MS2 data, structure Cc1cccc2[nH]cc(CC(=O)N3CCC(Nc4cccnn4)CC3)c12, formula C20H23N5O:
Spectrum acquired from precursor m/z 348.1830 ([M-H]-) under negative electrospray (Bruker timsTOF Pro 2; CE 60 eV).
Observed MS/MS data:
{"masses": [93.046,94.041,108.054,118.040,120.056,142.066,148.088,177.115],
 "heights": [6,100,2,3,37,20,3,18]}
CCS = 180.0
